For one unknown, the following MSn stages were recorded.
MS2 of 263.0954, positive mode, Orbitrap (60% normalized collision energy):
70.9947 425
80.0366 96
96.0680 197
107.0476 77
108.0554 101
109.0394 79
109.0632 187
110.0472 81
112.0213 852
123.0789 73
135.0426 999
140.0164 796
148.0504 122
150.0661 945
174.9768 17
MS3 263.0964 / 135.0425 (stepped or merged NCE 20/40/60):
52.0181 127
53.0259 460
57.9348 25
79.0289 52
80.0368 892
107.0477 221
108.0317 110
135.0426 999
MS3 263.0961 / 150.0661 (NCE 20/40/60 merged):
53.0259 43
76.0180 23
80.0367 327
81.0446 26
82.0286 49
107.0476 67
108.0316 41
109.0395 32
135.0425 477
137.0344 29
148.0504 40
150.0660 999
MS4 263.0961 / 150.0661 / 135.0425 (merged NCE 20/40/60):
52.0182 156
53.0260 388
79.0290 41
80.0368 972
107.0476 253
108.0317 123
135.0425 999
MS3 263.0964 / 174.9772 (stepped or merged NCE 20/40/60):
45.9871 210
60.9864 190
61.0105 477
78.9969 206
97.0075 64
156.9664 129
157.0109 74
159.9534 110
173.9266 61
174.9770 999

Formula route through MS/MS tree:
C12H15N4OS+, minus C6H10NS gives C6H5N3O+
C12H15N4OS+, minus C5H7NS gives C7H8N3O+, minus CH3 gives C6H5N3O+
1. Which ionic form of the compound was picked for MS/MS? [M+H]+
2. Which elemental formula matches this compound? C12H14N4OS
3. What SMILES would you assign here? CNc1ccc(NC(=O)c2sc(C)nc2C)cn1
